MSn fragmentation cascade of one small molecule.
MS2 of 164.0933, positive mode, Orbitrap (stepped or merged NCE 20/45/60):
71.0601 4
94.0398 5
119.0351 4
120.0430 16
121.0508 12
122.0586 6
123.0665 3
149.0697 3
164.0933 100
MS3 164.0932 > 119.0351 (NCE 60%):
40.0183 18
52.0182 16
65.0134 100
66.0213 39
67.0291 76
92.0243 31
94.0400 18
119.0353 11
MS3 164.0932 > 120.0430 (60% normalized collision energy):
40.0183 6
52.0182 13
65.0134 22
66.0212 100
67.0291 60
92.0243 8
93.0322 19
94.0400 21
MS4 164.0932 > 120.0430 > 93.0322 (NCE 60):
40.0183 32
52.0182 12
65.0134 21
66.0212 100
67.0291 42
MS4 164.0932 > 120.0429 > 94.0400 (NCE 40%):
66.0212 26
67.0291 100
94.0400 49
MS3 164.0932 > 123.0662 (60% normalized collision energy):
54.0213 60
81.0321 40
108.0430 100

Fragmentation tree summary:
C7H10N5+ -(C2H7N)-> C5H3N4+
C7H10N5+ -(C2H6N)-> C5H4N4+ -(CHN)-> C4H3N3+
C7H10N5+ -(C2H6N)-> C5H4N4+ -(CN)-> C4H4N3+
C7H10N5+ -(C2H3N)-> C5H7N4+
{"adduct": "[M+H]+", "formula": "C7H9N5", "name": "6-dimethylaminopurine", "smiles": "CN(C)c1ncnc2nc[nH]c12"}
